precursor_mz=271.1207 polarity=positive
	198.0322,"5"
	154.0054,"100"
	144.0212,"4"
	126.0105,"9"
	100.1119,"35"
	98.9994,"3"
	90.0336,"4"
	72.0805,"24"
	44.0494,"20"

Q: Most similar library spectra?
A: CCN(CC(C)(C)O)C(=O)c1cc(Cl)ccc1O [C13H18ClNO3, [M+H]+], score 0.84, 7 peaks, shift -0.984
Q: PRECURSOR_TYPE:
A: [M+H]+
Q: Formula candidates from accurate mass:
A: C13H19ClN2O2 (-0.3 ppm), C8H20Cl2N6 (+2.9 ppm), C9H20FN2O4P (-3.9 ppm); 11 CHNOPSFCl formulas within 5 ppm
Q: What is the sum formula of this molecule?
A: C13H19ClN2O2
Q: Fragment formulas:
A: 198.0322 C9H9ClNO2+; 154.0054 C7H5ClNO+; 144.0212 C6H7ClNO+; 126.0105 C6H5ClN+; 100.1119 C6H14N+; 90.0336 C6H4N+; 72.0805 C4H10N+; 44.0494 C2H6N+
Q: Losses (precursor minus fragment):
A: C4H11N (diethylamine) to 198.0322
Q: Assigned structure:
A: CCN(CC)CCOC(=O)c1ccc(N)cc1Cl
Q: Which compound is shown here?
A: Chloroprocaine
Q: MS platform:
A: Orbitrap ID-X
Q: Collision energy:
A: NCE 60%
